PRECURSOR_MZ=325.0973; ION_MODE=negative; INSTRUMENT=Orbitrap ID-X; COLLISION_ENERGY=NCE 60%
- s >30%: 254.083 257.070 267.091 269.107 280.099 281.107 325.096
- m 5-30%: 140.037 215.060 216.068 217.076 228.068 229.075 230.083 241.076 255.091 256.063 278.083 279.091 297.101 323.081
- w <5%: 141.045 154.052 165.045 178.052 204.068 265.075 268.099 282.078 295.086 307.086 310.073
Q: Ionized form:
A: [M-H]-
Q: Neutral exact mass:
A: 326.1055
Q: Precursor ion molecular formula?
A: C21H13N2O2-
Q: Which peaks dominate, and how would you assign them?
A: 297.101 C20H13N2O-; 281.107 C20H13N2-; 280.099 C20H12N2-; 279.091 C20H11N2-; 217.076 C15H9N2-; 216.068 C15H8N2-; 215.060 C15H7N2-; 140.037 C9H4N2-
Q: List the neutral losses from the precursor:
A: CO (carbon monoxide) to 297.101
Q: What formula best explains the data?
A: C21H14N2O2
Q: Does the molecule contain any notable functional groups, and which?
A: phenol; nitrile; benzene ring; indole
Q: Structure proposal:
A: N#Cc1c[nH]c2ccc(-c3ccc(-c4c(O)cccc4O)cc3)cc12
